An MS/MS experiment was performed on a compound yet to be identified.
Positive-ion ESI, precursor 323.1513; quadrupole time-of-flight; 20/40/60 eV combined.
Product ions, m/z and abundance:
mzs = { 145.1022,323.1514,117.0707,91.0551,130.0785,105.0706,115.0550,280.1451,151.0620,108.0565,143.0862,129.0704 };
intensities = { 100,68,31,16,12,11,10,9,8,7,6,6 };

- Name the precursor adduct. [M+H]+
- Exact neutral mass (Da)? 322.1430
- From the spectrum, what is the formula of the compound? C18H18N4O2
- How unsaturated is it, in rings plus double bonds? 12
- In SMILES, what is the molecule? NC(=O)c1c[nH]c(-c2noc(C3CCc4ccccc4CC3)n2)c1
